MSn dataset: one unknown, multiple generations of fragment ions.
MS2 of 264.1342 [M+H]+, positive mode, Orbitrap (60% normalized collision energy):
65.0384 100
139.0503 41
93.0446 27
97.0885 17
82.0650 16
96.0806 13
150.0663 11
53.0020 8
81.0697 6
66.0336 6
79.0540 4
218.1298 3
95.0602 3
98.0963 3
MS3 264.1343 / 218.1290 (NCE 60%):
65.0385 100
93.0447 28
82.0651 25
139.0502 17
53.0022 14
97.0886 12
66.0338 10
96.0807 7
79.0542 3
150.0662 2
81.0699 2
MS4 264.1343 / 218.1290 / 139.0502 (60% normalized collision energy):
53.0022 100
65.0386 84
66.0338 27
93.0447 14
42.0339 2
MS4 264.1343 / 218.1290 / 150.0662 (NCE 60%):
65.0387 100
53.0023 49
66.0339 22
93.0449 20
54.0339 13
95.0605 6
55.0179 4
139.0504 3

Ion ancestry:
C13H18N3O3+, minus CH2O2 gives C12H16N3O+, minus C5H8 gives C7H8N3O+
MolecularFormula: C13H17N3O3
Compound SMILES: Cc1ccc(C(=O)N2CCCC(C)(C(=O)O)C2)nn1
